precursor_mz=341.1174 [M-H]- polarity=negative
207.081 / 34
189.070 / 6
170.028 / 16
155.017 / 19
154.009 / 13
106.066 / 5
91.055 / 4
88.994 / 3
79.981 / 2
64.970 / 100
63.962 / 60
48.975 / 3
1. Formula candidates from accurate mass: C13H24F2N2O2S2 (-0.1 ppm), C15H22N2O5S (-0.8 ppm), C9H20F5N4O2P (+0.8 ppm), C15H28ClFOS2 (-2.2 ppm), C14H25F2O3PS (+4.9 ppm); 37 CHNOPSFCl formulas within 5 ppm
2. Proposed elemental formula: C15H22N2O5S
3. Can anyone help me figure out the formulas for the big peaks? 207.081 C7H15N2O3S-, 189.070 C7H13N2O2S-, 170.028 C7H8NO2S-, 155.017 C7H7O2S-, 154.009 C7H6O2S-, 91.055 C7H7-, 64.970 HO2S-, 63.962 O2S-
4. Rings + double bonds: 6
5. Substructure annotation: carboxylic acid; tertiary amine; sulfonamide; benzene ring
6. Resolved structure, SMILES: Cc1cc(C(=O)O)ccc1S(=O)(=O)NCCN1CCCOCC1
7. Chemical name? 3-methyl-4-{[2-(1,4-oxazepan-4-yl)ethyl]sulfamoyl}benzoic acid
8. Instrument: Orbitrap ID-X
9. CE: 60% (normalized)
